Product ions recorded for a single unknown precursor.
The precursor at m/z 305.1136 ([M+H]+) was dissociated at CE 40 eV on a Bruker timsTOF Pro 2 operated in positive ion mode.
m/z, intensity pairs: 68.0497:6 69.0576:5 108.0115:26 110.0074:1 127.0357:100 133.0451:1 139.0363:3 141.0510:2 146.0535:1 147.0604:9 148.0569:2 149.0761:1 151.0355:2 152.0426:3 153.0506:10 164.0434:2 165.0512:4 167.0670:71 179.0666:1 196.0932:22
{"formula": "C13H18F2N2O2S", "smiles": "CN(C)S(=O)(=O)N1CCCC(c2cc(F)ccc2F)C1", "name": "3-(2,5-difluorophenyl)-N,N-dimethylpiperidine-1-sulfonamide"}
